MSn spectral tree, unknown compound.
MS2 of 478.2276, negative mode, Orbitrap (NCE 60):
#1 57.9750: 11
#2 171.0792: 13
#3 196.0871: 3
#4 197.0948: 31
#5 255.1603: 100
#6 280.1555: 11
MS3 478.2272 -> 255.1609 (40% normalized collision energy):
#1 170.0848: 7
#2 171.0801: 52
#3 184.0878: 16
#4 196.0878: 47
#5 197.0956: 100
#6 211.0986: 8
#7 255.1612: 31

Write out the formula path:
C26H32N5O2S- -(C11H13NO2S)-> C15H19N4-
Which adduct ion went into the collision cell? [M+HCOO]-
Elemental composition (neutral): C25H31N5S
Translate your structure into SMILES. Cc1cccc(CCNC(=S)Nc2ccc3nc(N4CCN(C)CC4)cc(C)c3c2)c1
Putative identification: 3-[4-METHYL-2-(4-METHYLPIPERAZIN-1-YL)QUINOLIN-6-YL]-1-[2-(3-METHYLPHENYL)ETHYL]THIOUREA
